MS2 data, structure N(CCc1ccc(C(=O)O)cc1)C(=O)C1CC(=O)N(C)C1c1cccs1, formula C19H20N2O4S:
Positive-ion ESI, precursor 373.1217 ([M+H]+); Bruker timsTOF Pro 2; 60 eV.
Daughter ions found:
m/z (Th): 131.0495 126.0375 123.0266 121.0110 105.0701 103.0545 79.0540 77.0386
Relative: 80 22 79 12 16 100 15 38
ion: [C9H7O+] [C6H8NS+] [C7H7S+] [C7H5S+] [C8H9+] [C8H7+] [C6H7+] [C6H5+]
